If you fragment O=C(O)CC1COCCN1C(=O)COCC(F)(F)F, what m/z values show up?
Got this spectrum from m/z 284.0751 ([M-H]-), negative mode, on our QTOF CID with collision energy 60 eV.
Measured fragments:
strong (>30%): 79.0003
medium (5-30%): 94.0294 68.9960 96.0094
weak (<5%): 81.0216 68.0149 86.0042 66.0004 84.0272 108.0448 114.0351
Ion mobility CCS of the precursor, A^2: 158.6
